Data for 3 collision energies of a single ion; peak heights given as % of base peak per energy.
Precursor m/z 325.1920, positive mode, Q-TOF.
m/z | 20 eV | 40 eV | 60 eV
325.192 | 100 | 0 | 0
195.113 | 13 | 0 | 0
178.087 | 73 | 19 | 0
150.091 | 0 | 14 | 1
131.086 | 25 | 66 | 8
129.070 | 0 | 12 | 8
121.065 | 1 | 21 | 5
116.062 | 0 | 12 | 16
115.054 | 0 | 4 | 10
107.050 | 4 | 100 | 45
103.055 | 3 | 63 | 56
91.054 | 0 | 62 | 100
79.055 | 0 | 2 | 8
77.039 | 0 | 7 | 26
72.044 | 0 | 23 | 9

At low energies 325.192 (C20H25N2O2+) dominates the spectrum; 91.054 (C7H7+) does so at high energies.
What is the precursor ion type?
[M+H]+
Neutral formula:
C20H24N2O2
Propose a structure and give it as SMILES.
c1cccc(OCC(=O)NC)c1CNCC1(c2ccccc2)CC1
